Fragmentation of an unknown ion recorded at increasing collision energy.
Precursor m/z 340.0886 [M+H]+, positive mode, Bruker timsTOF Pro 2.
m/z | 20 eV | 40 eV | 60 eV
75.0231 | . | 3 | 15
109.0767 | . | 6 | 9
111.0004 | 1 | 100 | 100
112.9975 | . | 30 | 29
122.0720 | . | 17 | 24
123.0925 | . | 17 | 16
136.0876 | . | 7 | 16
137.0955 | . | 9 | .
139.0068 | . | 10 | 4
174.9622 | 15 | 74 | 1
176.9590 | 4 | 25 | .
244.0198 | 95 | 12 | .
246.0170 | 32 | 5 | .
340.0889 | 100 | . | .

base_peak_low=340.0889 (C15H19ClN3O2S+); base_peak_high=111.0004 (C6H4Cl+)
Question: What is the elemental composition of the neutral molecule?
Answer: C15H18ClN3O2S
Question: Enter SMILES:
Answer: Cc1c(C2CCCN2S(=O)(=O)c2ccc(Cl)cc2)cnn1C
